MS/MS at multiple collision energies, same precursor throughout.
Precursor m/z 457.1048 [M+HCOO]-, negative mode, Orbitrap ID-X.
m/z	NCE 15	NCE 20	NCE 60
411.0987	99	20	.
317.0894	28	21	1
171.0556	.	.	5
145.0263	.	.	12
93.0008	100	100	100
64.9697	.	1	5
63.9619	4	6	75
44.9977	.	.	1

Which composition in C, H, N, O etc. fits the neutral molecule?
C19H19F3N2O3S
State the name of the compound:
N-[1-(ethanesulfonyl)-1,2,3,4-tetrahydroquinolin-6-yl]-2-(trifluoromethyl)benzamide
Annotated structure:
CCS(=O)(=O)N1CCCc2cc(NC(=O)c3ccccc3C(F)(F)F)ccc21
